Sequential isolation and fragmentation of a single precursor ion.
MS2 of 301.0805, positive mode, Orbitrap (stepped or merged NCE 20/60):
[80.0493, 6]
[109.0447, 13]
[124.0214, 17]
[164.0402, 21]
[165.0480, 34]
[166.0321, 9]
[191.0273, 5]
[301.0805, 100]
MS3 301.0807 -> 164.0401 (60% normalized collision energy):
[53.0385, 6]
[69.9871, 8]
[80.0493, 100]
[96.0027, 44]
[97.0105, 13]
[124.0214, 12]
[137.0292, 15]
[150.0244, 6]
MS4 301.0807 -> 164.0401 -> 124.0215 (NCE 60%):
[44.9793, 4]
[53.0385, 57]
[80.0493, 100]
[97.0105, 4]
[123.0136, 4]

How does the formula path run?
C16H14FN2OS+ -(C8H6FO)-> C8H8N2S+ -(C2H2N)-> C6H6NS+
adduct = [M+H]+
formula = C16H13FN2OS
smiles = Cc1nc2ccc(NC(=O)Cc3ccc(F)cc3)cc2s1
